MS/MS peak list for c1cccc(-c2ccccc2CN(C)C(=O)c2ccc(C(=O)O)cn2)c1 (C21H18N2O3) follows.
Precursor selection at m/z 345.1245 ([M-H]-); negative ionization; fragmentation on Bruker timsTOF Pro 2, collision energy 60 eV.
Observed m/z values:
30-100% | 153.071 [C12H9-] / 165.072 [C13H9-]
5-30% | 78.037 / 116.051 [C8H6N-] / 117.046 [C7H5N2-] / 190.068 [C14H8N-] / 192.082 [C14H10N-] / 242.098
0-5% | 132.032 [C7H4N2O-] / 145.043 / 166.066 / 240.083
Collision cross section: 190.1
